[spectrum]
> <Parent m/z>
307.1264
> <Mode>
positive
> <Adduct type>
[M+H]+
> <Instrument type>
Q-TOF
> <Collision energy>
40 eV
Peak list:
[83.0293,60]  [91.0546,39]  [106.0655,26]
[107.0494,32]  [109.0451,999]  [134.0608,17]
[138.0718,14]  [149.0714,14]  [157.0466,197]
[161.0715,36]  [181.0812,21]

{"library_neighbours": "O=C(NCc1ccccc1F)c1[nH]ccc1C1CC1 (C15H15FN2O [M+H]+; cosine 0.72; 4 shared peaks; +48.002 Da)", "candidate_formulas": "C11H14N8O3 (+0.8 ppm), C9H16F2N8S (+1.5 ppm), C16H16F2N2O2 (+3.7 ppm), C13H20ClF5 (+5.7 ppm), C11H14F4N6 (-8.1 ppm); 40 CHNOPSFCl formulas within 10 ppm", "formula": "C16H16F2N2O2", "fragments": "161.0715 C9H9N2O+; 157.0466 C8H7F2O+; 109.0451 C7H6F+; 107.0494 C7H7O+; 91.0546 C7H7+", "smiles": "Cc1ccc(NCc2ccccc2OC(F)F)cc1C(N)=O"}
